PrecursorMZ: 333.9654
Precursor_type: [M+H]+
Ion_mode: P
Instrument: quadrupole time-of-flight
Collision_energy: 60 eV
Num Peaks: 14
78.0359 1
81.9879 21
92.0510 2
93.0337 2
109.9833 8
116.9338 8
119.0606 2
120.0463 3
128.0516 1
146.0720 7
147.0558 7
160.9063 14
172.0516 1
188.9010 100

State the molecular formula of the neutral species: C13H8BrN3OS
Proposed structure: O=C(Nc1ccc2nccnc2c1)c1sccc1Br
Give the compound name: 3-bromo-N-(quinoxalin-6-yl)thiophene-2-carboxamide
